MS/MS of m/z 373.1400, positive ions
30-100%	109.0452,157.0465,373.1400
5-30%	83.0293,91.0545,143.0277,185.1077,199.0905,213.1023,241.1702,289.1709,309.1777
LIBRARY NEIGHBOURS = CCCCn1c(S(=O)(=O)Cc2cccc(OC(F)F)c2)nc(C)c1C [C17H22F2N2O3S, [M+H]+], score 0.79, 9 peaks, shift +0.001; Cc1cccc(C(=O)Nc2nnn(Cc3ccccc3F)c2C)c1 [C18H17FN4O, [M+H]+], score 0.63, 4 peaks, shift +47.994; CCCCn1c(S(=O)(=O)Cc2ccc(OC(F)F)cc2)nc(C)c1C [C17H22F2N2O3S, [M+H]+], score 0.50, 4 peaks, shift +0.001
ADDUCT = [M+H]+
NEUTRAL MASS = 372.1319
CANDIDATE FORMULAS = C17H22F2N2O3S (+2.2 ppm), C11H24N4O8S (+3.3 ppm), C20H18F6 (+3.9 ppm), C11H25ClN6O4S (-5.2 ppm); 110 CHNOPSFCl formulas within 10 ppm
FORMULA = C17H22F2N2O3S
PRECURSOR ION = C17H23F2N2O3S+
FRAGMENTS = 199.0905 C9H15N2OS+, 157.0465 C8H7F2O+, 109.0452 C7H6F+
DIAGNOSTIC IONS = 91.0545 = benzyl/tropylium
SMILES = CCCCn1c(S(=O)(=O)Cc2ccccc2OC(F)F)nc(C)c1C
INSTRUMENT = Bruker timsTOF Pro 2
COLLISION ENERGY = stepped 20/40/60 eV
CCS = 174.8
